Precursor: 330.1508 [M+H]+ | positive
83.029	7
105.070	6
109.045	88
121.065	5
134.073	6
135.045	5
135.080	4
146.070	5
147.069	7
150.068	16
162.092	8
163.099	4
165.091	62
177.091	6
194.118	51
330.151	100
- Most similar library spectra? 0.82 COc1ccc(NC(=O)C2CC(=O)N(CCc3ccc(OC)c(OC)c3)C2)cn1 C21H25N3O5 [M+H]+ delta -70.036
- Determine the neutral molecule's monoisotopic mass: 329.1427
- So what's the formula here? C19H20FNO3
- Diagnostic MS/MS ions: 121.065 = methoxybenzyl, 109.045 = fluorobenzyl
- Structure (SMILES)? COc1cc2c(cc1OC)CN(C(=O)Cc1ccc(F)cc1)CC2
- What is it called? 1-(6,7-dimethoxy-1,2,3,4-tetrahydroisoquinolin-2-yl)-2-(4-fluorophenyl)ethan-1-one
- Instrument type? Bruker timsTOF Pro 2
- Energy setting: 20/40/60 eV combined
- Collision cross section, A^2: 182.4
